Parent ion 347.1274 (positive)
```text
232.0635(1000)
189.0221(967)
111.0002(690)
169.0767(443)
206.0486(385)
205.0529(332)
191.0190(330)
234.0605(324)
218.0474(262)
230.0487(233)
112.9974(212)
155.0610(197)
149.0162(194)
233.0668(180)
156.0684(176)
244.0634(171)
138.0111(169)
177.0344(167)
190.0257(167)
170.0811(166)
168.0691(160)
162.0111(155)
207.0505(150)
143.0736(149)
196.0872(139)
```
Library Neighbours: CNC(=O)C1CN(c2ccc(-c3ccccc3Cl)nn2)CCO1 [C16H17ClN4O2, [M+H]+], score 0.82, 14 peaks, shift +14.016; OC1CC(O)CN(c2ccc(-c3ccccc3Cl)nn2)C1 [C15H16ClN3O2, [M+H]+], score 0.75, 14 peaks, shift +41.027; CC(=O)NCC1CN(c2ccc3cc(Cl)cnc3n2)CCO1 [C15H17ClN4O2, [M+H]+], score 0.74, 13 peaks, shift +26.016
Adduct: [M+H]+
Formula: C17H19ClN4O2
Fragments: 232.0635 C12H11ClN3+; 230.0487 C12H9ClN3+; 218.0474 C11H9ClN3+; 206.0486 C10H9ClN3+; 189.0221 C10H6ClN2+; 156.0684 C10H8N2+; 155.0610 C10H7N2+; 111.0002 C6H4Cl+
Rdbe: 10
Smiles: CC(=O)NCC1CN(c2ccc(-c3ccccc3Cl)nn2)CCO1
Instrument: Bruker timsTOF Pro 2
Collision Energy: 60 eV
Ccs: 181.3
